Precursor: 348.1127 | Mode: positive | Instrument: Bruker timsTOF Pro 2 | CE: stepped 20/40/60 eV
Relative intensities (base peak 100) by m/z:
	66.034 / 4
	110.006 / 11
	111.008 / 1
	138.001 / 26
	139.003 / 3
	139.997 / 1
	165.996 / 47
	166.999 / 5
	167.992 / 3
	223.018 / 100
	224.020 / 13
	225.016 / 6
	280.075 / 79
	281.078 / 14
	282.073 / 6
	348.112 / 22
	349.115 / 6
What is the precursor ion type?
[M+H]+
Neutral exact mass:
347.1052
Looking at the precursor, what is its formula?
C15H18N5O3S+
Can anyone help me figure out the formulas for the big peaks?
280.075 C12H14N3O3S+; 223.018 C9H7N2O3S+; 165.996 C7H4NO2S+; 66.034 C4H4N+
m/z 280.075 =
C12H14N3O3S+
Assign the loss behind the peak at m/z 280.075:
C3H4N2
MolecularFormula:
C15H17N5O3S
Sum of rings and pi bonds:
10
Q: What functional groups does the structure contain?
amide, thiophene, imidazole, pyrimidine
Output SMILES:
Cn1c(=O)c2cc(C(=O)NCCCn3ccnc3)sc2n(C)c1=O
